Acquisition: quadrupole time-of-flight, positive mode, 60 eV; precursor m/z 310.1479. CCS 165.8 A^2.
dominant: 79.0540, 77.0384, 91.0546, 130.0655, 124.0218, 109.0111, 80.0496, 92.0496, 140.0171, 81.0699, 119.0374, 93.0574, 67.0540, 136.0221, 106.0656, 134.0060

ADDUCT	[M+H]+
NEUTRAL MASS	309.1399
FORMULA	C16H23NO3S
FRAGMENTS	91.0546 C7H7+, 79.0540 C6H7+, 77.0384 C6H5+
DIAGNOSTIC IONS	77.0384 = phenyl
SMILES	CCS(=O)(=O)c1ccccc1N1CCCC2(CCOC2)C1
